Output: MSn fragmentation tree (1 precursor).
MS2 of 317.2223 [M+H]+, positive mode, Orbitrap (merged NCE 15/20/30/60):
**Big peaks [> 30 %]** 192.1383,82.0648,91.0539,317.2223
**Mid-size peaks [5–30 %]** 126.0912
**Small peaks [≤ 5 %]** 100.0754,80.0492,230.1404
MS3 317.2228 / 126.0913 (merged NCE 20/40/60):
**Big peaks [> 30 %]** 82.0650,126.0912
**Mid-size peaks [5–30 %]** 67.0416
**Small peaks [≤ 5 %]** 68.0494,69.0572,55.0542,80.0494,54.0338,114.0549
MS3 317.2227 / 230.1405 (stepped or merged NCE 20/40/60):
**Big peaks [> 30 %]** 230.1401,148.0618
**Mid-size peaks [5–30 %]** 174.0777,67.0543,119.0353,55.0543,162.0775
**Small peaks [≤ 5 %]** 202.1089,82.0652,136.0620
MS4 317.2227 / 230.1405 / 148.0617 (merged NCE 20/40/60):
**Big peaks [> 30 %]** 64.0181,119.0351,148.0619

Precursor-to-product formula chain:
C19H29N2O2+, minus C12H17NO gives C7H12NO+
C19H29N2O2+, minus C5H11O gives C14H18N2O+
FORMULA: C19H28N2O2
SMILES: O=C(CCC1CCNC1)N1CCC(COCc2ccccc2)C1
